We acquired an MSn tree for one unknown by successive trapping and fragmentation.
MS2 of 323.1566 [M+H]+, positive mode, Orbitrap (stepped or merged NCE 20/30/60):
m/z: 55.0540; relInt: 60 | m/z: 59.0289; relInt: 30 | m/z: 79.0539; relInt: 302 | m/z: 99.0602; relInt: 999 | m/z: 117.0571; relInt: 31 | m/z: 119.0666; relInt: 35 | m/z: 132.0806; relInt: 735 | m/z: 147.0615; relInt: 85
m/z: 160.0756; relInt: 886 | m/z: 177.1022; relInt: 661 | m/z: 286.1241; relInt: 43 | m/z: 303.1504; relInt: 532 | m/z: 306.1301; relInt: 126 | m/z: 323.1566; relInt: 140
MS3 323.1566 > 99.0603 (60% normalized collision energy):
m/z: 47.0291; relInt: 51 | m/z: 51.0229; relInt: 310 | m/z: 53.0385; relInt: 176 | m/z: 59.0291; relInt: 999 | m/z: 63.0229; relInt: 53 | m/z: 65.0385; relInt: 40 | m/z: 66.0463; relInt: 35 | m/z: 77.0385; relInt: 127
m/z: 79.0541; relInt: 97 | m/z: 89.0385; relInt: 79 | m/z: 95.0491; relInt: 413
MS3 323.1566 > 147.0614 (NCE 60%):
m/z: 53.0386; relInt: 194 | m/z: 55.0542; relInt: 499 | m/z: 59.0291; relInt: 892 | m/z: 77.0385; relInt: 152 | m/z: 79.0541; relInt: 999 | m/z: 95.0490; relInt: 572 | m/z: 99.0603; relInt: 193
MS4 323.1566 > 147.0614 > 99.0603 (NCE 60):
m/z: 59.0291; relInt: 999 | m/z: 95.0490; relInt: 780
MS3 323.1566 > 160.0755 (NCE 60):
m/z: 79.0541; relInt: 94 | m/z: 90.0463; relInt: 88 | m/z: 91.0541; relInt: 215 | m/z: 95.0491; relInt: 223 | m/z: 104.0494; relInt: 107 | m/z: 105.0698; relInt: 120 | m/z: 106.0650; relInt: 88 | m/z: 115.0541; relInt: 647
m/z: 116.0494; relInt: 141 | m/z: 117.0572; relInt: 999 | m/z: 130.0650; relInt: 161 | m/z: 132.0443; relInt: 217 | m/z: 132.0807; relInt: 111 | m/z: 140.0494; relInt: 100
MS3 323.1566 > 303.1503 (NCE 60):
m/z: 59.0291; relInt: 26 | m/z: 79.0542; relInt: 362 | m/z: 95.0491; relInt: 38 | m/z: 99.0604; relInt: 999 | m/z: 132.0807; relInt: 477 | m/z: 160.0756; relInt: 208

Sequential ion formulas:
C17H21F2N2O2+ -(C11H13FN2O2)-> C6H8F+
C17H21F2N2O2+ -(C10H12N2O)-> C7H9F2O+ -(CHFO)-> C6H8F+
C17H21F2N2O2+ -(C7H11F2NO)-> C10H10NO+
C17H21F2N2O2+ -(FH)-> C17H20FN2O2+
Anyone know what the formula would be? C17H20F2N2O2. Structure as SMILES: NC(=O)C1Cc2ccccc2N(C(=O)C2CCCC(F)(F)C2)C1.
